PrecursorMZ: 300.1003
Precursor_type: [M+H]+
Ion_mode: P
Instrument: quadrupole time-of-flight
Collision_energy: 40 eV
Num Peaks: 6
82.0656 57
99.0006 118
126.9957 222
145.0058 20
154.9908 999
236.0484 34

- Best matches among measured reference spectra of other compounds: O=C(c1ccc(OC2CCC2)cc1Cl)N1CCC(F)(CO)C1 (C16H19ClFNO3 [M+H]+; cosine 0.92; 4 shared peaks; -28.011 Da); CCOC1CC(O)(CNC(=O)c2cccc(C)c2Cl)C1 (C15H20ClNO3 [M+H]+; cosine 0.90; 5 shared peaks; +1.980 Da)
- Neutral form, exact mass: 299.0924
- Candidate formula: C14H18ClNO4
- Product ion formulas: 236.0484 C12H11ClNO2+, 154.9908 C7H4ClO2+, 126.9957 C6H4ClO+, 99.0006 C5H4Cl+, 82.0656 C5H8N+
- Assigned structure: CCOC1CC(O)(CNC(=O)c2ccc(Cl)c(O)c2)C1
